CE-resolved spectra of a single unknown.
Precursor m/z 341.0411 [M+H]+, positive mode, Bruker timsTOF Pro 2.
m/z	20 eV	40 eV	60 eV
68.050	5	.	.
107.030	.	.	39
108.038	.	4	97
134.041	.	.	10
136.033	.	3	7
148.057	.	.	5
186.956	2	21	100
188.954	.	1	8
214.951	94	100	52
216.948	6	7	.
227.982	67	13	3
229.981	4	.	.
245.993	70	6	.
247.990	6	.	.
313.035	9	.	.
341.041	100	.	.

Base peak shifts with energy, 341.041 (C13H15BrFN4O+) first, then 186.956 (C7H5BrF+) at the top of the ramp.
fragments: 245.993 C9H10BrFNO+, 227.982 C9H8BrFN+, 214.951 C8H5BrFO+, 186.956 C7H5BrF+, 134.041 C8H5FN+, 108.038 C7H5F+, 107.030 C7H4F+
formula: C13H14BrFN4O
smiles: c1(C(=O)N(C)Cc2cn(C)nn2)c(F)ccc(Br)c1C
